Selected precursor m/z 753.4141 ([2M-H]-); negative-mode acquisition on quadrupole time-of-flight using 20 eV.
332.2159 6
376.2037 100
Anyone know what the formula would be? C20H28FN3O3. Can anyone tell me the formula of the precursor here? C40H55F2N6O6-. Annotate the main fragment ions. 376.2037 C20H27FN3O3-.
